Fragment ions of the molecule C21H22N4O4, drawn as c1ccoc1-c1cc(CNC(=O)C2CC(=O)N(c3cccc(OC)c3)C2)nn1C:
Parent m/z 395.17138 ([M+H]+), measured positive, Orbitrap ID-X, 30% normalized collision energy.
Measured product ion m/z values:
136.07564 9 C8H10NO+
161.07086 100 C9H9N2O+
260.10294 13 C13H14N3O3+
395.17120 4 C21H23N4O4+
